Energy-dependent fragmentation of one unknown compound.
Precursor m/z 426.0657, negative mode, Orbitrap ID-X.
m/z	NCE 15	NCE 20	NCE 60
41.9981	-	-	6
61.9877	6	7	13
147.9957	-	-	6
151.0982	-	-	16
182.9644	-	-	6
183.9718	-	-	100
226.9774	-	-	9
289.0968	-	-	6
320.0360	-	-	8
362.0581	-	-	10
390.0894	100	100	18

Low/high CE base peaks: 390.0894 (C18H18Cl2N5O-) / 183.9718 (C8H4Cl2N-).
Q: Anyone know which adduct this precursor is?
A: [M+Cl]-
Q: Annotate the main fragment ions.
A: 390.0894 C18H18Cl2N5O-, 183.9718 C8H4Cl2N-, 151.0982 C7H11N4-
Q: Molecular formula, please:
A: C18H19Cl2N5O
Q: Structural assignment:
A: CCn1cnnc1C1CCN(C(=O)c2cc3c(Cl)c(Cl)ccc3[nH]2)CC1
Q: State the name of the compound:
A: 4,5-dichloro-2-[4-(4-ethyl-4H-1,2,4-triazol-3-yl)piperidine-1-carbonyl]-1H-indole
